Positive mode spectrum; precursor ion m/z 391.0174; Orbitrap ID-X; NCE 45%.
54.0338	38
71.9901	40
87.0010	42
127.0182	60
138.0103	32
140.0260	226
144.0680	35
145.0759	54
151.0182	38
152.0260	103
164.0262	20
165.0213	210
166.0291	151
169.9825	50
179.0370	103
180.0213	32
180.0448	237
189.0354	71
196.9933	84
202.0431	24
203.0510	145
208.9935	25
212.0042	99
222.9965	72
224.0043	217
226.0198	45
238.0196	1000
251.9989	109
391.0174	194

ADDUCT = [M+H]+
FORMULA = C17H12Cl2N4OS
SMILES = O=C1CN2NC(=S)N(c3ccc(Cl)cc3)C2=CN1c1ccc(Cl)cc1
